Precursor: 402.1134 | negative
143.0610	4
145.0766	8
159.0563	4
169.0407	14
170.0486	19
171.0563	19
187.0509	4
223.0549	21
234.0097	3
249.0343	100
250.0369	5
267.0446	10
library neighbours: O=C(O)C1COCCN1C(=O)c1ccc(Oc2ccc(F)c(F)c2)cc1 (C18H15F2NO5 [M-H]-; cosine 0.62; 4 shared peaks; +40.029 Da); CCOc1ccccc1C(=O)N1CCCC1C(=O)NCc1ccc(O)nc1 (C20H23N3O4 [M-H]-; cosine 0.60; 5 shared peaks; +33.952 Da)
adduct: [M-H]-
formula: C19H21N3O5S
smiles: CS(=O)(=O)Cc1nc2ccccc2n1CC(=O)N1CCOCC1c1ccco1
instrument: Bruker timsTOF Pro 2
collision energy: stepped 20/40/60 eV
ccs: 188.5
